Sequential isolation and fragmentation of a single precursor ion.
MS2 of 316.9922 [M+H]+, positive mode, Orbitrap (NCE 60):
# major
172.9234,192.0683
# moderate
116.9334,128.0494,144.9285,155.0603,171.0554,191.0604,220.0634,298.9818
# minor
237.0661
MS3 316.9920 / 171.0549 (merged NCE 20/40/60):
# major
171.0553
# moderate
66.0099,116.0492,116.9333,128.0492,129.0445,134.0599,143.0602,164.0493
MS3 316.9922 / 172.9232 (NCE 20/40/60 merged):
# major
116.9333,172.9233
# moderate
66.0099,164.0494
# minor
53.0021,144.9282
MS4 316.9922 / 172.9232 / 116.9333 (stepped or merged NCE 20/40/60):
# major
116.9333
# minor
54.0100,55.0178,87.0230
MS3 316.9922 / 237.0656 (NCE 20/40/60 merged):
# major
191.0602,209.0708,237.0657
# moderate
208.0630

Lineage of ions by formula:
C14H10BrN2O2+, minus C4H3BrO gives C10H7N2O+
C14H10BrN2O2+, minus C9H8N2 gives C5H2BrO2+, minus C2O2 gives C3H2Br+
C14H10BrN2O2+, minus BrH gives C14H9N2O2+
Q: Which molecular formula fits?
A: C14H9BrN2O2
Q: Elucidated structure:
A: O=C(Nc1cccc2cccnc12)c1ccc(Br)o1
